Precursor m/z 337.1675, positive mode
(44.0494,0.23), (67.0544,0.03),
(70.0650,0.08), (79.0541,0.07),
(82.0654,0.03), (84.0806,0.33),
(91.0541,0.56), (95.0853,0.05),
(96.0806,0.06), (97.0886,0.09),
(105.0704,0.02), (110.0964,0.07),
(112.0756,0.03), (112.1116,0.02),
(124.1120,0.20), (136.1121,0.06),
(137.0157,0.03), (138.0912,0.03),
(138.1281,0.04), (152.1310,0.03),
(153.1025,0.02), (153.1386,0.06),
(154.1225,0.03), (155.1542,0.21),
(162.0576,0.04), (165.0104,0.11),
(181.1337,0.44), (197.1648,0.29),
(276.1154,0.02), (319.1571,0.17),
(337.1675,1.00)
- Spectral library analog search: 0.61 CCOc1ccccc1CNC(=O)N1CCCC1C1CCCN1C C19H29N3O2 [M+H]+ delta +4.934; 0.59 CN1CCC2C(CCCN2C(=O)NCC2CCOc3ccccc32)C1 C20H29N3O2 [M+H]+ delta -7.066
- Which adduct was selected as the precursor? [M+H]+
- Candidate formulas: C9H21FN10OS (-0.7 ppm), C18H25ClN2O2 (-0.7 ppm), C15H28O6S (-1.3 ppm); 20 CHNOPSFCl formulas within 5 ppm
- Formula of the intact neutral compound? C18H25ClN2O2
- Determine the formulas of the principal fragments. 181.1337 C10H17N2O+, 91.0541 C7H7+, 84.0806 C5H10N+
- Any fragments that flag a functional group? 91.0541 = benzyl/tropylium, 70.0650 = pyrrolinium (proline/pyrrolidine immonium)
- What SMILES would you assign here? O=C(CC(O)c1ccc(Cl)cc1)N1CCCC1C1CCCN1C
- Instrument: Orbitrap ID-X
- Energy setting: stepped or merged NCE 20/30/45/60
